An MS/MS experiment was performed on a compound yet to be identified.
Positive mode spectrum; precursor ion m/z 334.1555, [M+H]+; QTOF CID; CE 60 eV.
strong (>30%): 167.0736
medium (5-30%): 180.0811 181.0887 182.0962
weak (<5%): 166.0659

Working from [M+H]+: M = 334.1555 - 1.0073 = 333.1482 Da.
Of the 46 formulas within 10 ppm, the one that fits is C20H19N3O2 (+1.5 ppm, RDBE 13).
Formulas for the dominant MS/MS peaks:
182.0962 C13H12N+, loss of C7H8N2O2
181.0887 C13H11N+, loss of C7H9N2O2
180.0811 C13H10N+, loss of C7H10N2O2
167.0736 C12H9N+, loss of C8H11N2O2
166.0659 C12H8N+, loss of C8H12N2O2
Parts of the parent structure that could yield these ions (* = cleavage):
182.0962 *C(c1cccc(C)c1)c1ccccn1
181.0887 *C(c1cccc(C)c1)c1ccccn1
180.0811 *C(c1cccc(C)c1)c1ccccn1
167.0736 *c1cccc(C(*)c2ccccn2)c1
Taken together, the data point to Cc1cccc(C(NC(=O)c2cc(C3CC3)on2)c2ccccn2)c1 (C20H19N3O2).
